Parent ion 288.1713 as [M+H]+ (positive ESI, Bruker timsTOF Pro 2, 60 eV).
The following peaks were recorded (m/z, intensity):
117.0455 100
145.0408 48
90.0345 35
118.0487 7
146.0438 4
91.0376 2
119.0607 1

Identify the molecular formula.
C16H21N3O2
SMILES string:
CC1CCC(O)(CNC(=O)c2cc3cccnc3[nH]2)CC1
